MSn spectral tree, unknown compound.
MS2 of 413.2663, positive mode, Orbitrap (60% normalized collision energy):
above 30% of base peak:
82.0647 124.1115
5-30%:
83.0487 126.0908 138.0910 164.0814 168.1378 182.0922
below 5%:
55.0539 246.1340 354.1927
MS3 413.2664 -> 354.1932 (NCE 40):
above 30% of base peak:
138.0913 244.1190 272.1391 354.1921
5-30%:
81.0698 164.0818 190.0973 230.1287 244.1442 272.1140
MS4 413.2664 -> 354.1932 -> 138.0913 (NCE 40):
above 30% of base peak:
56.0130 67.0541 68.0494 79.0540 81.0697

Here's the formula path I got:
C22H33N6O2+ -(C3H9N)-> C19H24N5O2+ -(C11H12N4O)-> C8H12NO+
adduct: [M+H]+
formula: C22H32N6O2
smiles: CC(C)N1CCC(CC(=O)N2CCc3c(c(-c4nc(C5CC5)no4)nn3C)C2)CC1
